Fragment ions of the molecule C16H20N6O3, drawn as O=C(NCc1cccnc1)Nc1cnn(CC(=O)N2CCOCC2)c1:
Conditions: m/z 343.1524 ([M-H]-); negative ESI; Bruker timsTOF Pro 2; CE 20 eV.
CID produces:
78.0344 (3.4) = C5H4N-
105.0460 (33.6) = C6H5N2-
107.0610 (2.4) = C6H7N2-
122.0362 (43.5) = C5H4N3O-
128.0707 (2.8) = C6H10NO2-
133.0404 (69.9) = C7H5N2O-
209.1048 (67.2) = C9H13N4O2-
343.1506 (100.0) = C16H19N6O3-
Ion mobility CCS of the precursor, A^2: 184.5
